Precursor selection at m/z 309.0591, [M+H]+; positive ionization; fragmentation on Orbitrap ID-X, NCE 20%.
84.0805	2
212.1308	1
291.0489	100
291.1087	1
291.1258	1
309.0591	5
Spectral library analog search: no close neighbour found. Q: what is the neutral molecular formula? C14H17BrN2O. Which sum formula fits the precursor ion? C14H18BrN2O+. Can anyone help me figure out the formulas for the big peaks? 291.0489 C14H16BrN2+. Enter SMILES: CN1CCCC1C(O)c1c[nH]c2ccc(Br)cc12. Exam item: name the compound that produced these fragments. (S)-(5-bromo-1H-indol-3-yl)((R)-1-methylpyrrolidin-2-yl)methanol.
